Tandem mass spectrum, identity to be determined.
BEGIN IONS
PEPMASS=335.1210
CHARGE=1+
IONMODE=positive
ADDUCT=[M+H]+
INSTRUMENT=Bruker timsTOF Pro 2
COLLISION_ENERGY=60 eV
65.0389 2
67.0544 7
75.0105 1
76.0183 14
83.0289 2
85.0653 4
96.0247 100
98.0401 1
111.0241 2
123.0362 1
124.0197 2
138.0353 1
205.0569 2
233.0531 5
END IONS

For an [M+H]+ ion, the uncharged species has mass 335.1210 - 1.0073 = 334.1137 Da.
Accurate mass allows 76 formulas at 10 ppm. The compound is C17H16F2N2O3 (+2.5 ppm, 10 rings plus double bonds).
MS2 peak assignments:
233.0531 C12H7F2N2O+, loss of C5H10O2
96.0247 C5H3FN+, loss of C12H14FNO3
85.0653 C5H9O+, loss of C12H8F2N2O2
76.0183 C5H2N+, loss of C12H15F2NO3
67.0544 C5H7+, loss of C12H10F2N2O3
Substructures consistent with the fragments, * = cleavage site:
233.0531 *c1ccc(F)cc1NC(=O)c1ccc(F)cn1
96.0247 *c1ccc(F)cn1
85.0653 *CC1CCCO1
76.0183 *c1ccc(*)nc1
We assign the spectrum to 5-fluoro-N-{5-fluoro-2-[(oxolan-2-yl)methoxy]phenyl}pyridine-2-carboxamide, formula C17H16F2N2O3, SMILES O=C(Nc1cc(F)ccc1OCC1CCCO1)c1ccc(F)cn1.
